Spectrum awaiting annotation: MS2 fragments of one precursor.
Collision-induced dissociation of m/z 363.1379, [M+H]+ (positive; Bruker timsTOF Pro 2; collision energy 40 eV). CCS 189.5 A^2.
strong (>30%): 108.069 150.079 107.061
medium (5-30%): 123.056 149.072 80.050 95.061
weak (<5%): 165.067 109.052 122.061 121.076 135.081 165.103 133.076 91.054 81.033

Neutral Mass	362.1300
Precursor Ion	C18H23N2O4S+
Fragments	150.079 C8H10N2O+, 108.069 C6H8N2+, 107.061 C6H7N2+
Formula	C18H22N2O4S
Rdbe	9
Smiles	C(C)(=O)Nc1ccc(NS(=O)(=O)c2cc(C(C)C)ccc2OC)cc1
